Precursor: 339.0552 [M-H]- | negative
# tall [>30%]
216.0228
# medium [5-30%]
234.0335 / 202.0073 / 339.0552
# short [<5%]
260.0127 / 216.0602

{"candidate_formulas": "C16H12N4O3S (-1.6 ppm), C10H11F3N4O6 (-1.7 ppm), C10H15Cl2FN6O2 (+2.1 ppm), C8H20Cl2FN4O3P (-2.7 ppm); 55 CHNOPSFCl formulas within 5 ppm", "formula": "C16H12N4O3S", "fragments": "216.0228 C10H6N3OS-, 202.0073 C9H4N3OS-", "smiles": "O=C(Cn1cnc2c(sc3ncccc32)c1=O)NCc1ccco1", "instrument": "Orbitrap ID-X", "collision_energy": "NCE 20%"}
